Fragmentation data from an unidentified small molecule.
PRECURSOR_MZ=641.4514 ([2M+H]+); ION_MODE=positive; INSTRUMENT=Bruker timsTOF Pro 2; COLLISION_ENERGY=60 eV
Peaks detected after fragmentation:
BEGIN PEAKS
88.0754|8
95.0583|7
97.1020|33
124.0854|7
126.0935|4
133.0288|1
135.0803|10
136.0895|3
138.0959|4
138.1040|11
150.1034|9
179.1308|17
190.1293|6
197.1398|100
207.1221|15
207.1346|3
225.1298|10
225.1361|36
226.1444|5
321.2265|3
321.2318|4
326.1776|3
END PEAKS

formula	C17H28N4O2
smiles	C1CCCC(OCCN2CCN(c3cnn(C)c3)C(=O)C2)CC1
